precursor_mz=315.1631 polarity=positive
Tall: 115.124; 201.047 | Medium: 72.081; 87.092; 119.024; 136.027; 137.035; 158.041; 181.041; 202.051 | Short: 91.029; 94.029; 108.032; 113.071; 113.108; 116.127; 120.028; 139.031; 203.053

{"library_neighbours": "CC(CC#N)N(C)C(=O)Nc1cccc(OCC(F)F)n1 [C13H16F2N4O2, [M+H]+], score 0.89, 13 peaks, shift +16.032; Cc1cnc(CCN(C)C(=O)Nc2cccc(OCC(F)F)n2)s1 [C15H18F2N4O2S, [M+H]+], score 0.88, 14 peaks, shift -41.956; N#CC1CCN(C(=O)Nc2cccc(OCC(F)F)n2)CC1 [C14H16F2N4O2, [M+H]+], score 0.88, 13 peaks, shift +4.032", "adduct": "[M+H]+", "formula": "C14H20F2N4O2", "groups": "tertiary amine, urea, pyridine", "smiles": "O(CC(F)F)c1cccc(NC(=O)N2CCCN(C)CC2)n1", "instrument": "Bruker timsTOF Pro 2", "collision_energy": "40 eV", "ccs": "163.0"}
